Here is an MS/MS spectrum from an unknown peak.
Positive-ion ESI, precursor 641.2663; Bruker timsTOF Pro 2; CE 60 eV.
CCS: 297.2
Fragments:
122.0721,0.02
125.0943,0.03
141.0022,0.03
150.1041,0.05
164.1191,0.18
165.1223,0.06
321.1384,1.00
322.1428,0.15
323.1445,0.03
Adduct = [2M+H]+
Formula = C15H20N4O2S
Smiles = CC(C)c1nnc2n1CC(NS(=O)(=O)c1ccccc1)CC2
